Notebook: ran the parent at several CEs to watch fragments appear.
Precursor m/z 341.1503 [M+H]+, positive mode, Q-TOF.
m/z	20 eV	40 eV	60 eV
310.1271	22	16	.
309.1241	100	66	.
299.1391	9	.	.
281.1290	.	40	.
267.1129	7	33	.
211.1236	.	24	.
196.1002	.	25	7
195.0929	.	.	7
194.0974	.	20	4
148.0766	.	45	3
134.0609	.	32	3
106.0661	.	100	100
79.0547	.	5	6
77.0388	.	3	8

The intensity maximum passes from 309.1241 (C18H17N2O3+) at low energy to 106.0661 (C7H8N+) at high energy.
- Exercise: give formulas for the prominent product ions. 309.1241 C18H17N2O3+, 281.1290 C17H17N2O2+, 267.1129 C16H15N2O2+, 211.1236 C14H15N2+, 194.0974 C14H12N+, 148.0766 C9H10NO+, 134.0609 C8H8NO+, 106.0661 C7H8N+
- Formula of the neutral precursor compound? C19H20N2O4
- Annotation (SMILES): COC(=O)c1ccc(C)c(NC(=O)Cc2ccc(NC(C)=O)cc2)c1
